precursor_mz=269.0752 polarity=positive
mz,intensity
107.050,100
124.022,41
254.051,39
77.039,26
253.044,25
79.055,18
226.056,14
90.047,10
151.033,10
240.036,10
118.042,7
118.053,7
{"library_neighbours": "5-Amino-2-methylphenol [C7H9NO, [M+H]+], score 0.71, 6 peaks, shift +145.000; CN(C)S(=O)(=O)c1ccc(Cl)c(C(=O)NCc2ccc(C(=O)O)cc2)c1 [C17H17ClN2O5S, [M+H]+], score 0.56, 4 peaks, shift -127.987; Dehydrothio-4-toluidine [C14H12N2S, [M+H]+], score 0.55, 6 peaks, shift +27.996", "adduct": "[M+H-CH3OH]+", "candidate_formulas": "C24H12 (+0.8 ppm), C11H19F2O5P (+1.1 ppm), C16H16N2O2S (+3.0 ppm), C9H16F3N4O2P (-7.2 ppm); 47 CHNOPSFCl formulas within 10 ppm", "formula": "C16H16N2O2S", "neutral_losses": "CH3 (a methyl radical) to 254.051", "rdbe": "10", "groups": "amide; methoxy; nitrile; benzene ring; thiophene", "smiles": "N#Cc1cc(CC)sc1NC(=O)C(OC)c1ccccc1", "instrument": "Bruker timsTOF Pro 2", "collision_energy": "40 eV"}
